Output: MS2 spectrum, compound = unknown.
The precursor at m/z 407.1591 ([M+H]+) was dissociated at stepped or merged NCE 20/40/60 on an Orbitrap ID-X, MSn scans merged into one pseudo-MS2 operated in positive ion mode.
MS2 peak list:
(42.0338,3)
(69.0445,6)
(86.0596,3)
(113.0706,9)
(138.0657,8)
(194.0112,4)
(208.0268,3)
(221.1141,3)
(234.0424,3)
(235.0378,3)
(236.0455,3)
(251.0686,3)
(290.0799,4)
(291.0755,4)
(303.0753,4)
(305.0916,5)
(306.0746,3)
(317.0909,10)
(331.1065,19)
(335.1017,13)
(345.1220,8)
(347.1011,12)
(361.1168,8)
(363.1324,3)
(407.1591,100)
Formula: C18H23ClN6O3
Groups: methoxy; aniline nitrogen; benzene ring; morpholine; aryl chloride
Smiles: COc1ccc(Cl)cc1Nc1nc(N2CCOCC2)nc(N2CCOCC2)n1
